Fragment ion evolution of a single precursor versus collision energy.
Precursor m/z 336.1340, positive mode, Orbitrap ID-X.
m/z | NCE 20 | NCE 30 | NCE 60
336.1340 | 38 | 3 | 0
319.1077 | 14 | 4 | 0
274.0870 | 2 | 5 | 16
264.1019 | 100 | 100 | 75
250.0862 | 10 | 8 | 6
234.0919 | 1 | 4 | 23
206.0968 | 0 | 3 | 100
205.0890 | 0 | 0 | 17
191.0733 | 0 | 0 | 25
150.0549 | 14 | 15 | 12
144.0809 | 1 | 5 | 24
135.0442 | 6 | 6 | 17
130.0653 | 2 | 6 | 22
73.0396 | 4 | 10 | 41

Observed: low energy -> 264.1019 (C17H14NO2+) base peak; high energy -> 206.0968 (C15H12N+) base peak.
What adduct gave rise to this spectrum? [M+H]+. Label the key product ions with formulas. 319.1077 C19H15N2O3+; 274.0870 C18H12NO2+; 264.1019 C17H14NO2+; 234.0919 C16H12NO+; 206.0968 C15H12N+; 205.0890 C15H11N+; 191.0733 C14H9N+; 150.0549 C8H8NO2+. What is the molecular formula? C19H17N3O3. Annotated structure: NC(=O)C1Cc2c([nH]c3ccccc23)C(c2ccc3c(c2)OCO3)N1.
